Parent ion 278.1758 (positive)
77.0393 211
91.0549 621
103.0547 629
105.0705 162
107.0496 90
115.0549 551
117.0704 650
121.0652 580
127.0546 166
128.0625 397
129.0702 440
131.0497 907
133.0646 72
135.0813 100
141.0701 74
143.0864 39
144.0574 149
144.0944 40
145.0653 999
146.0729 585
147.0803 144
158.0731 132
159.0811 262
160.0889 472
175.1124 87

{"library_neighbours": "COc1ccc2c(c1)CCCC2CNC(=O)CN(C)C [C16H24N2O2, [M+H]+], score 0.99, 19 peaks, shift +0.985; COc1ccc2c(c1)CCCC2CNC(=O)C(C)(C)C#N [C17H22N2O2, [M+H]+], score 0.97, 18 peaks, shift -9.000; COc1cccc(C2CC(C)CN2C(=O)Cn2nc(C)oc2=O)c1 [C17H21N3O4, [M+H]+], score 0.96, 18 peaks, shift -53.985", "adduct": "[M+H]+", "candidate_formulas": "C16H23NO3 (+2.6 ppm), C11H24ClN5O (+5.7 ppm), C9H20FN7O2 (+8.2 ppm); 9 CHNOPSFCl formulas within 10 ppm", "formula": "C16H23NO3", "fragments": "146.0729 C10H10O+, 145.0653 C10H9O+, 131.0497 C9H7O+, 121.0652 C8H9O+, 117.0704 C9H9+, 115.0549 C9H7+, 103.0547 C8H7+, 91.0549 C7H7+", "rdbe": "6", "smiles": "COc1ccc2c(c1)CCCC2CNC(=O)C(C)OC", "instrument": "Bruker timsTOF Pro 2", "collision_energy": "60 eV", "ccs": "162.9"}
